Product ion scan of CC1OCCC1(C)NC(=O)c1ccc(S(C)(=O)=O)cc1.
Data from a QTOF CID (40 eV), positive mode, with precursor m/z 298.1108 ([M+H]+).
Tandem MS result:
[183.012, 100] <C8H7O3S+>;[121.030, 90];[200.038, 26] <C8H10NO3S+>;[99.082, 19] <C6H11O+>;[93.034, 9] <C6H5O+>;[157.033, 7] <C7H9O2S+>;[81.071, 4] <C6H9+>;[120.021, 4];[122.061, 4] <C7H8NO+>;[79.055, 4] <C6H7+>;[98.097, 3] <C6H12N+>;[92.026, 3] <C6H4O+>;[155.017, 2] <C7H7O2S+>
CCS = 173.1
